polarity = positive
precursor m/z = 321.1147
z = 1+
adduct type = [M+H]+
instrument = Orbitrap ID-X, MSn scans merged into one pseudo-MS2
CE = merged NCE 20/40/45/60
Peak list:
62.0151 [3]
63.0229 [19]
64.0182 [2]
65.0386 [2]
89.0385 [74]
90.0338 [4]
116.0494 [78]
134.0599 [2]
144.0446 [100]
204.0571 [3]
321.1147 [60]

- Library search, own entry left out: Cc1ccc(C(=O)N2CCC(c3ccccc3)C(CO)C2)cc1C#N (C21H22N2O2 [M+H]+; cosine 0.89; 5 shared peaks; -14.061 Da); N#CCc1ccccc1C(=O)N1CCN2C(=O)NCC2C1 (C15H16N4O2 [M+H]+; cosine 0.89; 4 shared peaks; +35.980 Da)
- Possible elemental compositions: C18H13FN4O (+0.3 ppm), C10H14F6N4O (+0.8 ppm), C10H23ClFN2O4P (+1.9 ppm), C11H19F3O7 (-2.7 ppm); 31 CHNOPSFCl formulas within 5 ppm
- Best-fit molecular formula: C18H13FN4O
- Structure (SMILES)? Cc1c(C#N)cccc1C(=O)Nc1cn[nH]c1-c1ccccc1F
